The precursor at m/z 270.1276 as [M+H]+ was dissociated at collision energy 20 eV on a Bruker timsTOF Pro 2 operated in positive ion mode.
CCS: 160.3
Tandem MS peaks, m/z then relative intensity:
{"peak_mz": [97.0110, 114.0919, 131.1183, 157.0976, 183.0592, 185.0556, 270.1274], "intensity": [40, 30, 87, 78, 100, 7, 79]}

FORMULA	C12H19N3O2S
NAME	1-[2-(morpholin-4-yl)ethyl]-3-[(thiophen-2-yl)methyl]urea
SMILES	O=C(NCCN1CCOCC1)NCc1cccs1
